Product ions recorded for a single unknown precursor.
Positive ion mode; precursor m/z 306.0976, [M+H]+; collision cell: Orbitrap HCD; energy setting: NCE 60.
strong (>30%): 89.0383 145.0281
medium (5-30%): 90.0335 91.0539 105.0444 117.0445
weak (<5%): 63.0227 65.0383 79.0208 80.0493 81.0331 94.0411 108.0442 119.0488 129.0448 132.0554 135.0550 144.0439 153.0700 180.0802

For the [M+H]+ case the neutral comes to 306.0976 - 1.0073 = 305.0903 Da.
Candidates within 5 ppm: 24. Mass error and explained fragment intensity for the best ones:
C15H15NO6 +1.3 ppm, 89%
C16H11N5O2 -3.1 ppm, 100%
C9H16FN7S2 +3.5 ppm, 94%
C8H13ClFN9O -4.1 ppm, 99%
Best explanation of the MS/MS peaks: C16H11N5O2 (-3.1 ppm, RDBE 14).
Main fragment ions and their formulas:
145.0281 C9H5O2+, loss of C7H7N5
91.0539 C7H7+, loss of C9H5N5O2
90.0335 C6H4N+, loss of C10H8N4O2
89.0383 C7H5+, loss of C9H7N5O2
Pretty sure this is N-[3-(1H-1,2,3,4-tetrazol-5-yl)phenyl]-1-benzofuran-2-carboxamide, C16H11N5O2, SMILES O=C(Nc1cccc(-c2nn[nH]n2)c1)c1cc2ccccc2o1.
